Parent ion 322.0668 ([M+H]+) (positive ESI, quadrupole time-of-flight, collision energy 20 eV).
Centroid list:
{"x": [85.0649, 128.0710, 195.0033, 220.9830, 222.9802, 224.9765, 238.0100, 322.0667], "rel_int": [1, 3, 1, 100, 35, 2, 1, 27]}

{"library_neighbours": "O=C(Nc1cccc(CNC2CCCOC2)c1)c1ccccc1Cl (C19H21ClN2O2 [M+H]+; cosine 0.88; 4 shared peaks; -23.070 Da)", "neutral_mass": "321.0590", "candidate_formulas": "C16H16ClNO2S (+1.5 ppm), C10H12FN3O8 (-4.1 ppm), C11H17Cl2N5S (+4.2 ppm); 80 CHNOPSFCl formulas within 10 ppm", "formula": "C16H16ClNO2S", "fragments": "220.9830 C11H6ClOS+", "rdbe": "9", "smiles": "O=C(NCC1CCCO1)c1ccc(-c2ccc(Cl)cc2)s1"}
